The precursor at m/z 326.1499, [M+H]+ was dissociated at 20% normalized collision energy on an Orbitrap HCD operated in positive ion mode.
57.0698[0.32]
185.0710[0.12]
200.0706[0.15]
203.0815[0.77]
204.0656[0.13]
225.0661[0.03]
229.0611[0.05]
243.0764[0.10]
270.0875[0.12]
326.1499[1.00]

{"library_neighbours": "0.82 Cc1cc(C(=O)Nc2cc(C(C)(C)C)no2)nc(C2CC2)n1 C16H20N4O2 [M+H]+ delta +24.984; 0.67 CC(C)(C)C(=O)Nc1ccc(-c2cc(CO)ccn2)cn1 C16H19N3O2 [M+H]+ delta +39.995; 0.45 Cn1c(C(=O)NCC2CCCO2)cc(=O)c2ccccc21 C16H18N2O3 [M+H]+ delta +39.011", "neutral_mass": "325.1426", "formula": "C18H19N3O3", "neutral_losses": "C4H8 (butene) to 270.0875", "name": "N-(3-tert-butyl-1,2-oxazol-5-yl)-6-methoxyquinoline-4-carboxamide", "smiles": "COc1ccc2nccc(C(=O)Nc3cc(C(C)(C)C)no3)c2c1"}
